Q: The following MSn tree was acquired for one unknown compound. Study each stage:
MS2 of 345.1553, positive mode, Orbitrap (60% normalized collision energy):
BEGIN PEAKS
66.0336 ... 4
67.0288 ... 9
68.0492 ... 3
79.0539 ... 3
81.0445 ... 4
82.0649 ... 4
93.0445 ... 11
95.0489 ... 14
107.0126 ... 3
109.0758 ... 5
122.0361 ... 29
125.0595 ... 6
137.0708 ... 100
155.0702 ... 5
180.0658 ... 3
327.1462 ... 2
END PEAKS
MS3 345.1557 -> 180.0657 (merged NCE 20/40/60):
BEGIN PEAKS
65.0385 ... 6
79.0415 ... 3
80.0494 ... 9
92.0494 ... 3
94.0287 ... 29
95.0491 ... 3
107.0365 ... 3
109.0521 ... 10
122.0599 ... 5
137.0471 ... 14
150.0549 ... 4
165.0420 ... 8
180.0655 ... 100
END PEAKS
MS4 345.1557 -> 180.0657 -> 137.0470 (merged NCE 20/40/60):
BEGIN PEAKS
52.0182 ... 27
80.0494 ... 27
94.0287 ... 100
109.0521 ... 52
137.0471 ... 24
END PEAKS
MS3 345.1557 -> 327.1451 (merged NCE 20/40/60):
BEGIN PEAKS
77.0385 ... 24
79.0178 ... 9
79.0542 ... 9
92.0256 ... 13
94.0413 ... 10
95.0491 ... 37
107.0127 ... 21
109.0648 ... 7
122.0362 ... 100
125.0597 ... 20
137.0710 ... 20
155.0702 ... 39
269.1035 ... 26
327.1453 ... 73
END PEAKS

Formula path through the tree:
C17H21N4O4+ -(C8H11N3O)-> C9H10NO3+ -(C2H3O)-> C7H7NO2+
C17H21N4O4+ -(H2O)-> C17H19N4O3+
1. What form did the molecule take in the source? [M+H]+
2. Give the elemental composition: C17H20N4O4
3. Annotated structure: COc1cc(NC(=O)c2cc(N3CCOCC3)ncn2)cc(OC)c1
